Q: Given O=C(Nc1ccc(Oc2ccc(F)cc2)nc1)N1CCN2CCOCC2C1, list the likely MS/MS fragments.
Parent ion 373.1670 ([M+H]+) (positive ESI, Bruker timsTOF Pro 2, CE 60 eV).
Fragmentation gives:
strong (>30%): 231.057 [C12H8FN2O2+] 119.024 [C6H3N2O+]
medium (5-30%): 211.051 203.062 [C11H8FN2O+] 183.056 [C11H7N2O+] 158.041 [C10H5FN+] 155.061 143.119 [C7H15N2O+] 137.035 [C6H5N2O2+] 107.024 [C5H3N2O+] 95.030 [C6H4F+] 91.029 [C5H3N2+]
